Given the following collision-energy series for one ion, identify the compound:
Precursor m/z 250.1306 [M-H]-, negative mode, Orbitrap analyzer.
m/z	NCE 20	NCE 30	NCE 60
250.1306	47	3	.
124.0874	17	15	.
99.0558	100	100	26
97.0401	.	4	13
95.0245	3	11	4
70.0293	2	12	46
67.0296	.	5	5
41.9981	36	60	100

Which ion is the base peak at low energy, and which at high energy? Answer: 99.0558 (C4H7N2O-) and 41.9981 (CNO-), respectively.
Q: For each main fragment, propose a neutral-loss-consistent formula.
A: 124.0874 C6H10N3-, 99.0558 C4H7N2O-, 97.0401 C4H5N2O-, 95.0245 C4H3N2O-, 70.0293 C3H4NO-, 41.9981 CNO-
Q: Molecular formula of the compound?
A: C11H17N5O2
Q: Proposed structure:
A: CCc1nn(C)cc1NC(=O)N1CCNC(=O)C1
